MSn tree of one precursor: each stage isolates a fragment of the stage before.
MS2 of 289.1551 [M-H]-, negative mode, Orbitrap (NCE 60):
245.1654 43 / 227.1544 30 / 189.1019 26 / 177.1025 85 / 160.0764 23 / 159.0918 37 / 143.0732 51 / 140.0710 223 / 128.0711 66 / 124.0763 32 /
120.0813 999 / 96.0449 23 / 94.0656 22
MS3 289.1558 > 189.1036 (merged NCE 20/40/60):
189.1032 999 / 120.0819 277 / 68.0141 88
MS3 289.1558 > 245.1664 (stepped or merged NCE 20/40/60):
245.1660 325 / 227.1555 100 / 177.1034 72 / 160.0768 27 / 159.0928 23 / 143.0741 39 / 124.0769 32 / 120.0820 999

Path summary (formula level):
C16H21N2O3- -(C5H8O2)-> C11H13N2O-
C16H21N2O3- -(CO2)-> C15H21N2O-
formula	C16H22N2O3
name	1-{[(2,4-dimethylphenyl)carbamoyl]methyl}piperidine-4-carboxylic acid
smiles	Cc1ccc(NC(=O)CN2CCC(C(=O)O)CC2)c(C)c1
